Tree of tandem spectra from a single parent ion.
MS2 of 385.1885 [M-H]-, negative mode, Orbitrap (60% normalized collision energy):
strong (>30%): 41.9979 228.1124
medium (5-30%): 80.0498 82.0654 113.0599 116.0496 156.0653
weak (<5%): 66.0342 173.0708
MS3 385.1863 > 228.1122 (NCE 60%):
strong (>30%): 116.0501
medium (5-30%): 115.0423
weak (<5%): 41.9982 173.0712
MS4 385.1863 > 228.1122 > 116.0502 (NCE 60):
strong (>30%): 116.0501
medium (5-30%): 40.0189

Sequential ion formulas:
C20H25N4O4- -(C10H9N2)-> C10H16N2O4- -(C2H10NO4)-> C8H6N-
Neutral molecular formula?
C20H26N4O4
Annotated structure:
CCC(C)C(NC(=O)N1CCN(C(=O)c2cc3ccccc3[nH]2)CC1)C(=O)O
